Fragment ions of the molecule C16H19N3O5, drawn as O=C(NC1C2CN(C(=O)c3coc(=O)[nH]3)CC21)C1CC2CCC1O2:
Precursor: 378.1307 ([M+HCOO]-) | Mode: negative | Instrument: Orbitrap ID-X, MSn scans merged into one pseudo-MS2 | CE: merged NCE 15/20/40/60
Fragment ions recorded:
(332.1252,100) C16H18N3O5-
(192.1028,19) C11H14NO2-
(127.0148,19) C4H3N2O3-
(84.0089,16) C3H2NO2-
(41.9983,15) CNO-
(140.0715,6) C7H10NO2-
(68.0504,4) C4H6N-
(139.0148,4) C5H3N2O3-
(83.0248,3) C3H3N2O-
(44.9977,3)
(221.1291,3) C12H17N2O2-
(72.0089,2)
(81.9932,2) C3NO2-
